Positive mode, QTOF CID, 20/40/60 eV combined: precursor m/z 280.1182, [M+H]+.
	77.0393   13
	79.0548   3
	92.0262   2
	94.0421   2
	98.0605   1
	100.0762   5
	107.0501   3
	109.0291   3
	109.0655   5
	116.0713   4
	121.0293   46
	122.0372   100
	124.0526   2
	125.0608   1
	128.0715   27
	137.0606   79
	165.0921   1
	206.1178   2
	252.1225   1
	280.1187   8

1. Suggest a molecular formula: C14H17NO5
2. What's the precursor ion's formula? C14H18NO5+
3. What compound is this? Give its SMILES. COc1ccccc1OCC(=O)N(CC(=O)O)C1CC1
4. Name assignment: 2-[N-cyclopropyl-2-(2-methoxyphenoxy)acetamido]acetic acid
